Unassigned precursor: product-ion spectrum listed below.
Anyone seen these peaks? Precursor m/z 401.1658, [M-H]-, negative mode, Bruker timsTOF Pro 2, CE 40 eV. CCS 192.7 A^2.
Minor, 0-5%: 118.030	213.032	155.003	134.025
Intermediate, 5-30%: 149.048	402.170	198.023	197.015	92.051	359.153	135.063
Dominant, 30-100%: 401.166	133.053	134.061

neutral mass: 402.1726
precursor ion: C20H25N4O3S-
fragments: 198.023 C8H8NO3S-; 134.061 C8H8NO-; 92.051 C6H6N-
formula: C20H26N4O3S
groups: amide, tertiary amine, aniline nitrogen, sulfonamide, benzene ring, piperazine
smiles: c1ccccc1N1CCN(CCNS(=O)(=O)c2ccc(NC(C)=O)cc2)CC1
